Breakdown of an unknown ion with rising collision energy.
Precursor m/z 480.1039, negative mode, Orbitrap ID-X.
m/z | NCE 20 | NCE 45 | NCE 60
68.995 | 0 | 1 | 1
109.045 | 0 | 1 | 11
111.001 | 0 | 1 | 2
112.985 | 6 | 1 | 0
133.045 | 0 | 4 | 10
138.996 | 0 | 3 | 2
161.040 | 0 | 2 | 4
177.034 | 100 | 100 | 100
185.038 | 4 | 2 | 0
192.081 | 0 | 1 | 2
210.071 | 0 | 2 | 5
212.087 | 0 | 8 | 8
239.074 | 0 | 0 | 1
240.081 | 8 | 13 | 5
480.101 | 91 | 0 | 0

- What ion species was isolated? [M-H]-
- what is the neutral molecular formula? C24H20FN3O5S
- Can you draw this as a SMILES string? n1cccc(C2C(=C(O)c3ccc(C)c(F)c3)C(=O)C(=O)N2c2nc(C)c(C(=O)OCC)s2)c1
